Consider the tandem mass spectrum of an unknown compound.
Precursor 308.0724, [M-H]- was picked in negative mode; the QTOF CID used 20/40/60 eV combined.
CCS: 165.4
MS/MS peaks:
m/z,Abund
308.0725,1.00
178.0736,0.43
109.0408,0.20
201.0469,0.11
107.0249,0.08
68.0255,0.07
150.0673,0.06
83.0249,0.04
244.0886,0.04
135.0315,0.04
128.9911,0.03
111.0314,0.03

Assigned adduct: [M-H]-. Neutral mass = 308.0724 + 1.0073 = 309.0797 Da.
57 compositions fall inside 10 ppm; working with C13H13ClFN5O (+1.3 ppm; RDBE 9).
Fragment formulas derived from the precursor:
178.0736 C7H8N5O-, loss of C6H4ClF
150.0673 C7H8N3O-, loss of C6H4ClFN2
109.0408 C5H5N2O-, loss of C8H7ClFN3
83.0249 C3H3N2O-, loss of C10H9ClFN3
68.0255 C2H2N3-, loss of C11H10ClFN2O
Identified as 2-chloro-4-fluoro-N-[(3R,4S)-4-(1H-1,2,3-triazol-1-yl)pyrrolidin-3-yl]benzamide (C13H13ClFN5O); SMILES: O=C(NC1CNCC1n1ccnn1)c1ccc(F)cc1Cl
